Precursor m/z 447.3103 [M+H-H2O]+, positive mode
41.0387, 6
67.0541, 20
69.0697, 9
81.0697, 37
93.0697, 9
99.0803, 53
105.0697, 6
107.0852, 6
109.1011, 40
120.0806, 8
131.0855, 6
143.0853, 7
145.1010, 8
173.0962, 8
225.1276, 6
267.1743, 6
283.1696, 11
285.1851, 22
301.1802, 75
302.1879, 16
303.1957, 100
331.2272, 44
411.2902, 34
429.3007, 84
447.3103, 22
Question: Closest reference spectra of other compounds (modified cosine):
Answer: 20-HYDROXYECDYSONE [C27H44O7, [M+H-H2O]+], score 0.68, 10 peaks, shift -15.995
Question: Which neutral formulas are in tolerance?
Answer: C27H44O6 (-0.4 ppm), C20H44N6O4S (-1.9 ppm), C16H37F5N10 (+2.8 ppm), C28H40N4O2 (-3.3 ppm); 28 CHNOPSFCl formulas within 5 ppm
Question: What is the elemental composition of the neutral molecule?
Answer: C27H44O6
Question: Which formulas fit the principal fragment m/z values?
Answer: 429.3007 C27H41O4+, 303.1957 C19H27O3+, 301.1802 C19H25O3+
Question: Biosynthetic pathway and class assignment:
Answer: Terpenoids > Steroids
Question: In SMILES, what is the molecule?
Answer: CC(C(O)CCC(C)(C)O)C1CCC2(O)C3=CC(=O)C4CC(O)C(O)CC4(C)C3CCC12C
Question: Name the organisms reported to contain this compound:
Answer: Polypodium vulgare, Polypodium virginianum, Rhaponticum carthamoides, Spinacia oleracea, among others
Question: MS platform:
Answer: Orbitrap ID-X, MSn scans merged into one pseudo-MS2
Question: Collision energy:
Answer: NCE 20/30/40/60 merged
